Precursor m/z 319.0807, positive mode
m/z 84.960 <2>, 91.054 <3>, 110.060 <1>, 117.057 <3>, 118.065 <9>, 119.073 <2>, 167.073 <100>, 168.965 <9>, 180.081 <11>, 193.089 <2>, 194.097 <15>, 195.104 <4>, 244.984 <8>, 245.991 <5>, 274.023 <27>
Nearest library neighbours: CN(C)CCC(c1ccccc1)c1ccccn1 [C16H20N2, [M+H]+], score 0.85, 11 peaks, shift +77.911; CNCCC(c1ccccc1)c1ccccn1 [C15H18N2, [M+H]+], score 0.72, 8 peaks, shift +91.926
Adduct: [M+H]+
From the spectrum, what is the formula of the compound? C16H19BrN2
Note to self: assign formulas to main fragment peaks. 274.023 C14H13BrN+; 194.097 C14H12N+; 180.081 C13H10N+; 167.073 C12H9N+; 118.065 C8H8N+
Assigned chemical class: Pyridines and derivatives / Pheniramines
Canonical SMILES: CN(C)CCC(c1ccc(Br)cc1)c1ccccn1
Name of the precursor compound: Brompheniramine
Instrument: Orbitrap ID-X
Which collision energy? NCE 60%
